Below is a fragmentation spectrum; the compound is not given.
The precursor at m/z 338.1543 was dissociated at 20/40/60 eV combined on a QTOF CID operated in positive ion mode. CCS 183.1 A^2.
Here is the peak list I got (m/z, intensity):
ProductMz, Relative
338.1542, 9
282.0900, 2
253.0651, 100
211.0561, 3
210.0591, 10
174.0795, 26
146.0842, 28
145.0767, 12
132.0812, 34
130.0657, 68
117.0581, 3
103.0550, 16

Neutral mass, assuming [M+H]+: 338.1543 - 1.0073 = 337.1470 Da.
Elemental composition C16H23N3O3S (+3.0 ppm, RDBE 7), picked from 46 formulas within 10 ppm.
Diagnostic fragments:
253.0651 C11H13N2O3S+, loss of C5H11N
174.0795 C10H10N2O+, loss of C6H14NO2S
146.0842 C9H10N2+, loss of C7H14NO3S
145.0767 C9H9N2+, loss of C7H15NO3S
132.0812 C9H10N+, loss of C7H14N2O3S
130.0657 C9H8N+, loss of C7H16N2O3S
103.0550 C8H7+, loss of C8H17N3O3S
The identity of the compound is C(C=C(C)C)NC(=O)N1CCc2c(cccc2NS(C)(=O)=O)C1, formula C16H23N3O3S.
